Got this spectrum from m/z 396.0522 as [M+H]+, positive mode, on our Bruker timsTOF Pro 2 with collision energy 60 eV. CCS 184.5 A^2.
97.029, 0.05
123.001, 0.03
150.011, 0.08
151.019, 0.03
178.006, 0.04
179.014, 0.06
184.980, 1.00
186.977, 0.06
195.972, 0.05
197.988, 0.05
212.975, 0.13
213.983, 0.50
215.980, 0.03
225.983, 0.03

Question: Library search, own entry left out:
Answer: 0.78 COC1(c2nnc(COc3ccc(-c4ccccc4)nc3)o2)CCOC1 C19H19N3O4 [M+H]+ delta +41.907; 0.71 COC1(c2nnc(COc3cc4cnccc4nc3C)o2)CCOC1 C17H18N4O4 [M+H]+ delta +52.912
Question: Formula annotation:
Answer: C17H15Cl2N3O4
Question: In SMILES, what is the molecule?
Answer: Clc1ccc2cc(OCc3nnc(C4(OC)CCOC4)o3)cnc2c1Cl
